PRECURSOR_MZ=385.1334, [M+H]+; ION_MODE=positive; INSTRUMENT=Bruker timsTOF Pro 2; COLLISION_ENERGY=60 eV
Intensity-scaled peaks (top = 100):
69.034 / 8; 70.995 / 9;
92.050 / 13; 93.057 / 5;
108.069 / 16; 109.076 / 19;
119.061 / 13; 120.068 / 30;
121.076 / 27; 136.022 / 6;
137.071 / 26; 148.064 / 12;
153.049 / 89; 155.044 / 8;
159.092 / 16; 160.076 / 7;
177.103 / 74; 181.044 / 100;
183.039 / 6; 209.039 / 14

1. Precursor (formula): C19H21N4O3S+
2. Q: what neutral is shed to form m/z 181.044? C11H12N2O2
3. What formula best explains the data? C19H20N4O3S
4. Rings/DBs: 12
5. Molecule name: 2-[2-(2-oxopyrrolidin-1-yl)-1,3-thiazol-4-yl]-N-[3-(2-oxopyrrolidin-1-yl)phenyl]acetamide
6. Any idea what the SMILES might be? O=C(Cc1csc(N2CCCC2=O)n1)Nc1cccc(N2CCCC2=O)c1
